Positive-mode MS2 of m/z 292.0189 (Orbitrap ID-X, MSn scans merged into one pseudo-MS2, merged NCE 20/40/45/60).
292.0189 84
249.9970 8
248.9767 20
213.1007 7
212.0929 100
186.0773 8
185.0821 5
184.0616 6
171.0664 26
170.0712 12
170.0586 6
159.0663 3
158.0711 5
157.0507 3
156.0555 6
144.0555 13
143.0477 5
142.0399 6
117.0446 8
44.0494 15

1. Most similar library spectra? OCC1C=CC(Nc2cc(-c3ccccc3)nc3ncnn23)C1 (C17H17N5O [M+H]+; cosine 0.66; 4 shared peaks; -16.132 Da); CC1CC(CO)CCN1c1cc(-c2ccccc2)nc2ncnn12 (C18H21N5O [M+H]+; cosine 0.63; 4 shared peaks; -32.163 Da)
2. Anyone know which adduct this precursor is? [M+H]+
3. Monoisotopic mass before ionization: 291.0120
4. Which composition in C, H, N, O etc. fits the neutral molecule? C11H10BrN5
5. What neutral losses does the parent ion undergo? BrH (hydrogen bromide) to 212.0929
6. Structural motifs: aniline nitrogen; guanidine; benzene ring; aryl bromide
7. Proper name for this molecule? brimonidine
8. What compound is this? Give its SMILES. c1cc(NC2=NCCN2)c(Br)c2nccnc12
